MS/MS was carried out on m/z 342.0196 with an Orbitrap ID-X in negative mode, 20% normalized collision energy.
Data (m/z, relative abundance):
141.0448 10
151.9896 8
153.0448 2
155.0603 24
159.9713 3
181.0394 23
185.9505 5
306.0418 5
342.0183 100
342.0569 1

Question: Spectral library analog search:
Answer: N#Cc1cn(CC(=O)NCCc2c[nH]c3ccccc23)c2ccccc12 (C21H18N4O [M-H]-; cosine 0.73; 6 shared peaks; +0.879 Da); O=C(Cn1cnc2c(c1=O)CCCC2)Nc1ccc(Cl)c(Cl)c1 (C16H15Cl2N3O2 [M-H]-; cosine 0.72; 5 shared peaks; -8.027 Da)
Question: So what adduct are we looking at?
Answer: [M-H]-
Question: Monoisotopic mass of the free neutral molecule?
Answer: 343.0279
Question: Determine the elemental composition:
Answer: C17H11Cl2N3O
Question: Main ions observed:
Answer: 185.9505 C7H2Cl2NO-, 181.0394 C11H5N2O-, 155.0603 C10H7N2-, 151.9896 C7H3ClNO-, 141.0448 C9H5N2-
Question: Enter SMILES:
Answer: N#Cc1cn(CC(=O)Nc2cccc(Cl)c2Cl)c2ccccc12
Question: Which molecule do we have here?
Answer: 2-(3-cyano-1H-indol-1-yl)-N-(2,3-dichlorophenyl)acetamide
